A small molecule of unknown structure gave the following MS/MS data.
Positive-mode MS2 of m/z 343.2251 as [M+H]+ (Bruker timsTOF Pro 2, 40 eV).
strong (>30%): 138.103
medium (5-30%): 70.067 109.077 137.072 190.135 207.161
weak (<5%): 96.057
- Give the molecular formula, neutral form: C18H26N6O
- Tentative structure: Cc1n[nH]c(C)c1CC(=O)N1CCCC1c1nnc2n1CCCCC2
